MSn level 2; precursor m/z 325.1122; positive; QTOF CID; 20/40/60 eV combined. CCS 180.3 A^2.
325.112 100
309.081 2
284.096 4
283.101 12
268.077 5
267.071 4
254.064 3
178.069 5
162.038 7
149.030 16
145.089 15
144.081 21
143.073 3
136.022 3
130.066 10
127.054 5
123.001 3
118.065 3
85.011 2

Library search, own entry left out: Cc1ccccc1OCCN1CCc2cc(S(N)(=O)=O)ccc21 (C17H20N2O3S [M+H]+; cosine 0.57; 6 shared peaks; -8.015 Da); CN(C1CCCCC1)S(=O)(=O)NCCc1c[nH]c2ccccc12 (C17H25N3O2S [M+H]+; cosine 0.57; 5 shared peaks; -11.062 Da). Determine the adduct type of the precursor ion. [M+H]+. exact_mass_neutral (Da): 324.1045. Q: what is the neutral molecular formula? C17H16N4OS. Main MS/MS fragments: 283.101 C15H15N4S+, 267.071 C14H11N4S+. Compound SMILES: CCc1sc(-c2cnccn2)nc1-c1ccc(NC(C)=O)cc1.
